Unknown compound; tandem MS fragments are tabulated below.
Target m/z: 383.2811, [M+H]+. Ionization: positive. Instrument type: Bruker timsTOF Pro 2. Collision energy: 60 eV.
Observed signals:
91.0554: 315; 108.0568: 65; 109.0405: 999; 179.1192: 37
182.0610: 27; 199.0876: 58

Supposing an [M+H]+ ion, M works out to 383.2811 - 1.0073 = 382.2738 Da.
Accurate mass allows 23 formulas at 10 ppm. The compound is C23H34N4O (+1.5 ppm, 9 rings plus double bonds).
Top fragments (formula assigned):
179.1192 C10H15N2O+, loss of C13H20N2
109.0405 C5H5N2O+, loss of C18H30N2
108.0568 C5H6N3+, loss of C18H29NO
91.0554 C7H7+, loss of C16H28N4O; benzyl/tropylium
Give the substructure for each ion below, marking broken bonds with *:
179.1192 *C(=O)c1cc(C)n(C(CC)CC)n1
109.0405 *C(=O)c1cc(C)n(*)n1
91.0554 *Cc1ccccc1
Match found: C23H34N4O / c1c(C(=O)N2CCN(Cc3ccccc3)CC(C)C2)nn(C(CC)CC)c1C
